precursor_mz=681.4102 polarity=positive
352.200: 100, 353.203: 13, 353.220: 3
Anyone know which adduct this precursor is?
[2M+Na]+
Candidate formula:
C19H27N3O2
MS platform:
Bruker timsTOF Pro 2
Energy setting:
60 eV
Collision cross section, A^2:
259.3
